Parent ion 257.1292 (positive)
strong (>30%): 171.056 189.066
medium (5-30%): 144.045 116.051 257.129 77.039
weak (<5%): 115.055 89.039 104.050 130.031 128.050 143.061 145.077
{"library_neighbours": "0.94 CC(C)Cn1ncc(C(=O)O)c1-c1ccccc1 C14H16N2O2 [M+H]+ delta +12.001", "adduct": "[M+H]+", "neutral_mass": "256.1212", "formula": "C15H16N2O2", "diagnostic_ions": "77.039 = phenyl", "name": "1-cyclopentyl-5-phenyl-1H-pyrazole-4-carboxylic acid", "smiles": "C1(n2ncc(C(=O)O)c2-c2ccccc2)CCCC1", "instrument": "Bruker timsTOF Pro 2", "collision_energy": "20/40/60 eV combined", "ccs": "159.1"}
